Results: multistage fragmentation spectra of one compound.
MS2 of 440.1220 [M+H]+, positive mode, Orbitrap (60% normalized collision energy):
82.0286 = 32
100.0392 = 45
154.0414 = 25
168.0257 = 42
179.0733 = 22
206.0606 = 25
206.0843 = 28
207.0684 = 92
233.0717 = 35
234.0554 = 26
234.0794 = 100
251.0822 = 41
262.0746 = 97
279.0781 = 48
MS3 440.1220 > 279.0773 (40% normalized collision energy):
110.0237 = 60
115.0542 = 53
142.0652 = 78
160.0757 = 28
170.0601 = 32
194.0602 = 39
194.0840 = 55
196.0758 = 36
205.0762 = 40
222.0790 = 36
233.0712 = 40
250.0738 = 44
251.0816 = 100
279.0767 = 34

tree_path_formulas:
C23H17F3N3O3+ -(C7H6F3N)-> C16H11N2O3+
1. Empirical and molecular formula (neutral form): C23H16F3N3O3
2. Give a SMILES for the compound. O=C(Nc1cccc(C(F)(F)F)c1)c1cccc2cc(Oc3cc(CO)ncn3)ccc12
